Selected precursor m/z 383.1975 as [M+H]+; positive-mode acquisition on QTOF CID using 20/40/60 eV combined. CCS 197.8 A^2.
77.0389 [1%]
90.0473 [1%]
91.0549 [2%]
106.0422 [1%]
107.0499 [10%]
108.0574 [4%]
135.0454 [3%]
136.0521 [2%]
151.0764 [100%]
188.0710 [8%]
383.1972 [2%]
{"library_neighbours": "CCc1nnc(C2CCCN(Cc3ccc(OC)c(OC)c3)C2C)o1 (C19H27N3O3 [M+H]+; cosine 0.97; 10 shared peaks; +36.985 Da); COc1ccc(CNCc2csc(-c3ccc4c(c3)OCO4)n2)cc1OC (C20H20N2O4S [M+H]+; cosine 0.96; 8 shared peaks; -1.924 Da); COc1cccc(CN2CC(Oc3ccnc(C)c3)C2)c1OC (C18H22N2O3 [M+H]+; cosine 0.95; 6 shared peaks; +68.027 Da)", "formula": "C22H26N2O4", "fragments": "188.0710 C11H10NO2+; 151.0764 C9H11O2+; 108.0574 C7H8O+; 107.0499 C7H7O+", "diagnostic_ions": "107.0499 = hydroxybenzyl, 91.0549 = benzyl/tropylium", "smiles": "CCN(Cc1ccc(OC)c(OC)c1)C(=O)c1ccc2c(c1)CCCC(=O)N2"}
